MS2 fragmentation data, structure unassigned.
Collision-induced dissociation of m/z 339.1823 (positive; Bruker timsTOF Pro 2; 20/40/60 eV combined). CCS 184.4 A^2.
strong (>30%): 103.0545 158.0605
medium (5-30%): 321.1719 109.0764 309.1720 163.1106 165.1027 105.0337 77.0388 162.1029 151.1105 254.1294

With [M+H]+ as the ion type, we get M = 339.1823 - 1.0073 = 338.1750.
10 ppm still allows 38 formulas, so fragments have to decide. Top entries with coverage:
C16H23FN4O3 -1.2 ppm, 82%
C19H22N4O2 +2.2 ppm, 100%
C17H27N2O3P -2.7 ppm, 72%
C12H19FN10O +6.8 ppm, 85%
C16H26N4O2S -7.8 ppm, 82%
The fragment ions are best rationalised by C19H22N4O2 (delta +2.2 ppm, RDBE 11).
Diagnostic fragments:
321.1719 C19H21N4O+, loss of water (H2O)
309.1720 C18H21N4O+, loss of formaldehyde (CH2O)
165.1027 C9H13N2O+, loss of C10H10N2O
162.1029 C9H12N3+, loss of C10H11NO2
158.0605 C10H8NO+, loss of C9H15N3O
109.0764 C6H9N2+, loss of C13H14N2O2
77.0388 C6H5+, loss of C13H18N4O2; phenyl
Structural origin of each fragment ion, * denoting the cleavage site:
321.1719 *CCC(NCc1ncc(-c2ccccc2)o1)C(*)c1cn(C)nc1C
309.1720 *CC(NCc1ncc(-c2ccccc2)o1)C(*)c1cn(C)nc1C
165.1027 *C1CCOC1c1cn(C)nc1C
158.0605 *Cc1ncc(-c2ccccc2)o1
Match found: C19H22N4O2 / Cc1nn(C)cc1C1OCCC1NCc1ncc(-c2ccccc2)o1
